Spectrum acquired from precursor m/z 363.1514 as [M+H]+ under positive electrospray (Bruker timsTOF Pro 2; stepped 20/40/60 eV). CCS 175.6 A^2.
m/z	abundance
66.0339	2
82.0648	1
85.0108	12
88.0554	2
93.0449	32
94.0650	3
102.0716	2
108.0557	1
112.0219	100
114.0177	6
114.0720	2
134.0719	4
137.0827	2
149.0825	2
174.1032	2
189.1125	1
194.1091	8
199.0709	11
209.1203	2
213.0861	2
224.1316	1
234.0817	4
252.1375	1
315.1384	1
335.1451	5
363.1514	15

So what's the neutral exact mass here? 362.1437. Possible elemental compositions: C12H28FN2O5PS (+0.2 ppm), C15H19FN8S (+1.1 ppm), C14H29ClFO5P (+4.4 ppm), C12H25F3N4OS2 (+5.3 ppm), C19H23FN2O2S (-6.4 ppm); 90 CHNOPSFCl formulas within 10 ppm. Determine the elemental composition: C15H19FN8S. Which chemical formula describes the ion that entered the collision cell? C15H20FN8S+. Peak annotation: 199.0709 C9H12FN2S+, 112.0219 C5H6NS+, 94.0650 C6H8N+. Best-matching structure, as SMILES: Cc1ncsc1CN1CC(F)CC1CN(C)c1ccc2nnnn2n1.
